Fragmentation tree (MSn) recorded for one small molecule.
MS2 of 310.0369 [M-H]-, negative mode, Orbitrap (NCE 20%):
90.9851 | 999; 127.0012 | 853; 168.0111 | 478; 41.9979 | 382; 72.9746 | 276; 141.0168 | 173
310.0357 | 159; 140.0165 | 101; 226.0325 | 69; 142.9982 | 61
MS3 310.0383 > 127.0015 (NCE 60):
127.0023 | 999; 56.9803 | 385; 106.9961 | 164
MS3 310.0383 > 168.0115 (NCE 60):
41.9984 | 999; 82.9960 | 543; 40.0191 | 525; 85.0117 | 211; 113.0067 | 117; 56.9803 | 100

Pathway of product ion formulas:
C14H13FNO2S2- -(C8H9NO2S)-> C6H4FS-
C14H13FNO2S2- -(C7H7FS)-> C7H6NO2S-
Formula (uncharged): C14H14FNO2S2
Enter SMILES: O=C(CSc1ccc(F)cc1)NCC(O)c1ccsc1
